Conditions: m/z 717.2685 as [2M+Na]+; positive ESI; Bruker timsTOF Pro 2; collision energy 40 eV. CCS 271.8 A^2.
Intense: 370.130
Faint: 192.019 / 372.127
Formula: C18H22ClN3O2
Precursor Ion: C36H44Cl2N6NaO4+
Smiles: n1cc(C(NC(=O)c2ccc(C)cc2Cl)C2(CO)CCC2)cn1C
Name: 2-chloro-N-{[1-(hydroxymethyl)cyclobutyl](1-methyl-1H-pyrazol-4-yl)methyl}-4-methylbenzamide
